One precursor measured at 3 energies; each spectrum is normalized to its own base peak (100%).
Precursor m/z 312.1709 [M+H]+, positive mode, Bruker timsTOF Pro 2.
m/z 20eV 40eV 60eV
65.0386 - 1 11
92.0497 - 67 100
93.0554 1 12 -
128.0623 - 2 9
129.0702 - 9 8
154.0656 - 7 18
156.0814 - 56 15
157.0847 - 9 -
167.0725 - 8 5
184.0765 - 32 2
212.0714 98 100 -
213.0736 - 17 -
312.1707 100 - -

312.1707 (C18H22N3O2+) rules the low-energy spectrum, and 92.0497 (C6H6N+) rules the high-energy one.
fragments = 212.0714 C13H10NO2+, 184.0765 C12H10NO+, 156.0814 C11H10N+, 154.0656 C11H8N+, 92.0497 C6H6N+, 65.0386 C5H5+
formula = C18H21N3O2
smiles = CC1CN(C(=O)c2cccc(OCc3cccnc3)c2)CCN1
